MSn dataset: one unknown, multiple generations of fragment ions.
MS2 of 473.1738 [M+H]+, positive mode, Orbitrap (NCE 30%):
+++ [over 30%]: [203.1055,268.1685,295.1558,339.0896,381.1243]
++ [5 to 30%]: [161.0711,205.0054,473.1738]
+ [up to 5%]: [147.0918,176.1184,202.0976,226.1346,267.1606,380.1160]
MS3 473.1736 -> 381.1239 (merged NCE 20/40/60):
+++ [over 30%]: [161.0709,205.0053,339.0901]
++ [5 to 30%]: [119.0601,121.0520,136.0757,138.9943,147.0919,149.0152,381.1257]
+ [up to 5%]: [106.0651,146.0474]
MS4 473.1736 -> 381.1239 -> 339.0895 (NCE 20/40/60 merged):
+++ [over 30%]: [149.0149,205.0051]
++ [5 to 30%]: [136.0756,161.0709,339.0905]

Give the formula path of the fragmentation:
C27H26ClN4O2+ -(C6H6N)-> C21H20ClN3O2+ -(C2H4N)-> C19H16ClN2O2+
{"formula": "C27H25ClN4O2", "class": "Anilides", "smiles": "O=C(c1ccc(-c2ccc(Cl)cc2)o1)N(Cc1ccccn1)c1ccc(N2CCNCC2)cc1", "name": "MK2-IN-1"}
